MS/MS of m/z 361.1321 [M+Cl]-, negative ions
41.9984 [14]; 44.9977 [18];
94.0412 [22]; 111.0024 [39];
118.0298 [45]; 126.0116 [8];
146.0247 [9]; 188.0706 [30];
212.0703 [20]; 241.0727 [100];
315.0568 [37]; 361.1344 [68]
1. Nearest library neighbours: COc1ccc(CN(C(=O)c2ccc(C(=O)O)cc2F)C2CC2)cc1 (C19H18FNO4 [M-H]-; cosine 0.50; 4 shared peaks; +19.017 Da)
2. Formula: C19H22N2O3
3. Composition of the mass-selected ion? C19H22ClN2O3-
4. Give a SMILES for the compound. CCOc1ccc(NC(=O)NCC2(O)Cc3ccccc3C2)cc1
5. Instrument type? Orbitrap ID-X, MSn scans merged into one pseudo-MS2
6. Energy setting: stepped or merged NCE 15/20/40/60
